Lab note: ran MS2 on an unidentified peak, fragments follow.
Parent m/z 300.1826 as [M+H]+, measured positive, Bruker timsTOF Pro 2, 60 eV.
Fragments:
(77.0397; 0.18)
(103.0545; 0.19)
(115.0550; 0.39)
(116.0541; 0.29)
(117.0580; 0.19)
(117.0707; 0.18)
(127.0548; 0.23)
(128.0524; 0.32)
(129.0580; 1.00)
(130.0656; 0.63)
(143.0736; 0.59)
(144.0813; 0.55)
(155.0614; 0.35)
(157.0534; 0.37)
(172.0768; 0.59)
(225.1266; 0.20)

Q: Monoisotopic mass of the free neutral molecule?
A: 299.1746
Q: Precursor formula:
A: C16H22N5O+
Q: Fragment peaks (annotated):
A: 155.0614 C10H7N2+, 103.0545 C8H7+, 77.0397 C6H5+
Q: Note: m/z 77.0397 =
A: C6H5+
Q: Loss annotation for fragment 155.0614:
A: C6H15N3O
Q: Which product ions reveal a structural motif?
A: 77.0397 = phenyl
Q: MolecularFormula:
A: C16H21N5O
Q: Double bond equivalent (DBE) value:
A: 9
Q: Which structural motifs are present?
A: amide, tertiary amine, benzene ring
Q: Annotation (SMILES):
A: CCc1ccccc1-n1cc(C(=O)N(C)C2CN(C)C2)nn1
